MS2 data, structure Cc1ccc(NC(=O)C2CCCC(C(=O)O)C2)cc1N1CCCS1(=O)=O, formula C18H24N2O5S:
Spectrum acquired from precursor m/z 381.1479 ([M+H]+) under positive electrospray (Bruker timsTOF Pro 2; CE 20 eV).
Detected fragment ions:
227.0852 <100> C10H15N2O2S+; 335.1427 <22> C17H23N2O3S+; 363.1376 <49> C18H23N2O4S+
CCS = 187.5
